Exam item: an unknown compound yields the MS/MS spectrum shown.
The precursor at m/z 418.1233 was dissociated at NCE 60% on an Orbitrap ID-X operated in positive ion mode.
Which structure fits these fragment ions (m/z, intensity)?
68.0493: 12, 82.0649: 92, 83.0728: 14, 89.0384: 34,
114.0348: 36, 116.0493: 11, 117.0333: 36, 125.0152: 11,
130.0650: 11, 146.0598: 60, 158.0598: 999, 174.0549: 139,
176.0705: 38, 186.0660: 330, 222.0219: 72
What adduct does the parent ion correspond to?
[M+H]+
Determine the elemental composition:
C20H20FN3O4S
Translate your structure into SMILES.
Cc1nc(-c2ccc(S(=O)(=O)N3CCC(COc4ccc(F)cn4)C3)cc2)co1
